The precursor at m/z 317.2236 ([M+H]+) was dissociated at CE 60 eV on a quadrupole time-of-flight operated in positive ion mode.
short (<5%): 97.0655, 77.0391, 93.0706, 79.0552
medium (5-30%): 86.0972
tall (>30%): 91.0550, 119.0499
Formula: C19H28N2O2
Groups: amide; tertiary amine; benzene ring; piperidine
Smiles: O=C(NCC1(N2CCCCC2)CCOCC1)c1cccc(C)c1
Name: 3-methyl-N-{[4-(piperidin-1-yl)oxan-4-yl]methyl}benzamide
